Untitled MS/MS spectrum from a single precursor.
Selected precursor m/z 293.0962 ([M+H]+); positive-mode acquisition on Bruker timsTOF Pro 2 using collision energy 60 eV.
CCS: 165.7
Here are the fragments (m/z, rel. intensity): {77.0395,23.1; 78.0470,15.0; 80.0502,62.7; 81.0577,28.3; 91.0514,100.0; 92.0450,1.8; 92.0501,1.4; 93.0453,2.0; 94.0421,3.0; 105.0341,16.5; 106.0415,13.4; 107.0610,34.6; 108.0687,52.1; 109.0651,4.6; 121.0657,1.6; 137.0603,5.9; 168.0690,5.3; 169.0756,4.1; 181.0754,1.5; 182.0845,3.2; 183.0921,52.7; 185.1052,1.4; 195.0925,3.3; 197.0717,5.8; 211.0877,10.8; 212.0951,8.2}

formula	C14H16N2O3S
smiles	COc1ccc(S(=O)(=O)Nc2ncccc2C)cc1C
